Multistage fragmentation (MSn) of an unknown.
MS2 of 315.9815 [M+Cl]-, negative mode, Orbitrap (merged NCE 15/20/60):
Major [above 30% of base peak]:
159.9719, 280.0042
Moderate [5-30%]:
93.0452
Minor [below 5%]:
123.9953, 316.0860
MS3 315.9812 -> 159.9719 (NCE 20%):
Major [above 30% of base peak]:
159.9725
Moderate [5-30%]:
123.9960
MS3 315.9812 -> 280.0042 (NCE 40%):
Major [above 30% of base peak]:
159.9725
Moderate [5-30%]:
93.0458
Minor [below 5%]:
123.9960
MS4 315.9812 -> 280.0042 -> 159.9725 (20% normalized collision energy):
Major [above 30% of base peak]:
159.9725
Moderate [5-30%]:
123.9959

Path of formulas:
C12H9Cl3N3O- -(C6H5ClN2O)-> C6H4Cl2N-
C12H9Cl3N3O- -(ClH)-> C12H8Cl2N3O- -(C6H4N2O)-> C6H4Cl2N-
Question: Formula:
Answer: C12H9Cl2N3O
Question: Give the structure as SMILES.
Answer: N(C(=O)Nc1cccnc1)c1cc(Cl)ccc1Cl
